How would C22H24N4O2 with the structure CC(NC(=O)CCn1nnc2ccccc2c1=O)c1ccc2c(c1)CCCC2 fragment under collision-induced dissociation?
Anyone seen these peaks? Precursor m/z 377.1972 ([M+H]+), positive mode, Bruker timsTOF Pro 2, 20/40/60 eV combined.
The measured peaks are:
91.055:36[C7H7+] 115.055:38[C9H7+] 117.070:340[C9H9+] 121.029:41 130.075:31 131.086:110[C10H11+] 159.118:999[C12H15+] 162.055:66 191.082:53
CCS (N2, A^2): 195.5
